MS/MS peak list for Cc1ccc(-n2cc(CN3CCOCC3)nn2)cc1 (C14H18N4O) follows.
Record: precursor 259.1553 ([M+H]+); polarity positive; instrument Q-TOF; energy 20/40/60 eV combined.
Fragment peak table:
{88.076, 3} [C4H10NO+]|{91.055, 23} [C7H7+]|{100.076, 12} [C5H10NO+]|{101.039, 2}|{102.047, 3}|{114.092, 7}|{115.055, 27}|{120.081, 3}|{128.051, 6}|{129.058, 10}|{131.073, 2}|{132.081, 4}|{142.066, 18}|{143.073, 30}|{144.081, 100}|{146.095, 2}|{160.112, 3}|{231.150, 15}|{259.156, 8} [C14H19N4O+]
CCS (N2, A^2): 165.7
